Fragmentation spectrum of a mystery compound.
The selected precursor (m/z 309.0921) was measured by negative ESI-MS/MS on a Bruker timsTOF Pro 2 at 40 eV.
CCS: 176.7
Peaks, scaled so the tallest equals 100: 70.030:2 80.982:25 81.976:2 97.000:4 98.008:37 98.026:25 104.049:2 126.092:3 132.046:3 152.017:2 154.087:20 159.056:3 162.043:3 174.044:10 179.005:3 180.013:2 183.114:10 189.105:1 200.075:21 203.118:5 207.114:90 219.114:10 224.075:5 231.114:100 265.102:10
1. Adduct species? [M-H]-
2. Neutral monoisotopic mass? 310.0987
3. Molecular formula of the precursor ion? C14H17N2O4S-
4. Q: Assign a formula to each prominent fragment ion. 98.026 C4H4NO2-, 98.008 C4H4NS-, 80.982 C4HS-
5. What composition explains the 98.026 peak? C4H4NO2-
6. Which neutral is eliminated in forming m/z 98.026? C10H13NO2S
7. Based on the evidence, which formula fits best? C14H18N2O4S
8. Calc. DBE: 7
9. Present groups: carboxylic acid; amide; lactam; thiophene
10. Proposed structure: s1cc(C(=O)O)cc1NC(=O)C1CC(=O)N(CC(C)C)C1
